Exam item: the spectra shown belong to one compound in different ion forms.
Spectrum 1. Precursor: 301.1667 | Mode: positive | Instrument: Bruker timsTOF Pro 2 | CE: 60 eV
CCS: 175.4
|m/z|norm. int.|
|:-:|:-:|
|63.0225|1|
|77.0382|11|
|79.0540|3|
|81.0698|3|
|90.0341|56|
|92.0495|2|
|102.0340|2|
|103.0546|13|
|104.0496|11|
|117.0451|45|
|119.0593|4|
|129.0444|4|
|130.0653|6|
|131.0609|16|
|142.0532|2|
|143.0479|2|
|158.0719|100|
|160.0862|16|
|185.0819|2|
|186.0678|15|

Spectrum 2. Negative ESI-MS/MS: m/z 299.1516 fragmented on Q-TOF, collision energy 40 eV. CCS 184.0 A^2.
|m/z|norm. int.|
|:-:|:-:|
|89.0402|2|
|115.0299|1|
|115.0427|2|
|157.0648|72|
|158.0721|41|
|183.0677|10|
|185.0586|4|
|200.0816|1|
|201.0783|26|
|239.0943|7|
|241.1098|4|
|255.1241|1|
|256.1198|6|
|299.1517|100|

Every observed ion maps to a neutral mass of 300.1594 from 301.1667 as [M+H]+; 300.1589 from 299.1516 as [M-H]-.
FORMULA: C16H20N4O2
FRAGMENTS: from the [M-H]- precursor, 239.0943 C13H11N4O-, 201.0783 C10H9N4O-, 183.0677 C10H7N4-, 158.0721 C9H8N3-, 157.0648 C11H9O-
SMILES: Cc1nnc(-c2ccc(C(=O)NC3CCOC3(C)C)cc2)[nH]1
NAME: N-(2,2-dimethyloxolan-3-yl)-4-(5-methyl-4H-1,2,4-triazol-3-yl)benzamide
